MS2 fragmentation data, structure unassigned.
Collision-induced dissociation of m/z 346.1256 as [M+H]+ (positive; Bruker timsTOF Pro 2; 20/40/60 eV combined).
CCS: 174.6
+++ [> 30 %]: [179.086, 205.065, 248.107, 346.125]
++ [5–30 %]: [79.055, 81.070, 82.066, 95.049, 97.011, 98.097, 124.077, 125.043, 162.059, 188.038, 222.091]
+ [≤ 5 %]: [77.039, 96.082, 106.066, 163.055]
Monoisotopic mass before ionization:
345.1181
Precursor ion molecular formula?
C14H24N3O3S2+
Q: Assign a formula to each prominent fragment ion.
248.107 C9H18N3O3S+; 205.065 C7H13N2O3S+; 97.011 C5H5S+
Which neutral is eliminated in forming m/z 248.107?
C5H6S
What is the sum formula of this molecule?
C14H23N3O3S2
Degrees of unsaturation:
5
Functional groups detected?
sulfonamide; urea; piperidine; thiophene
SMILES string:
CC(Cc1cccs1)NC(=O)N1CCC(CS(N)(=O)=O)CC1
